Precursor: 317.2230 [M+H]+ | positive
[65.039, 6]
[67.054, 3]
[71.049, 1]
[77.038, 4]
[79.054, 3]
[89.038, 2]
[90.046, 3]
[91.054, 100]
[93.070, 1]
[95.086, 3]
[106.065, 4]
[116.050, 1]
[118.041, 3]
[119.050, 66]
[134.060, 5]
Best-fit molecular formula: C19H28N2O2. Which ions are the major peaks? 119.050 C8H7O+; 91.054 C7H7+; 65.039 C5H5+. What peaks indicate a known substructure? 91.054 = benzyl/tropylium; 77.038 = phenyl. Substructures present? amide, secondary amine, benzene ring. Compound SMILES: C1CCC12CC(NCc1cccc(C(=O)NCCC)c1)CCO2. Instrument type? Bruker timsTOF Pro 2. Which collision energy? 60 eV. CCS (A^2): 188.9.
